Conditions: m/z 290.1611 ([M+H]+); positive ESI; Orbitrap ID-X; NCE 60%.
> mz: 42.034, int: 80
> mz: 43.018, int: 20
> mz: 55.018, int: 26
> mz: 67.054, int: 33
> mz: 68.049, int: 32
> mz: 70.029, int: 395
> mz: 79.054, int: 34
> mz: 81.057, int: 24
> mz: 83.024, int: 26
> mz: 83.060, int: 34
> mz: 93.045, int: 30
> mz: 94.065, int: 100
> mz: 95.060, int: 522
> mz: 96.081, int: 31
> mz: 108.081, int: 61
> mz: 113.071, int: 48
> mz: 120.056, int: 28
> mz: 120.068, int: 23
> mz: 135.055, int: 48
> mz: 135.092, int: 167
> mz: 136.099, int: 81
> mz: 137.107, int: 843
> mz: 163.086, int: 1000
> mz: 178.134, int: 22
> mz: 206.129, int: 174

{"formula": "C14H19N5O2", "precursor_ion": "C14H20N5O2+", "smiles": "Cc1noc(C(C)NC(=O)c2c3c(nn2C)CCCC3)n1"}
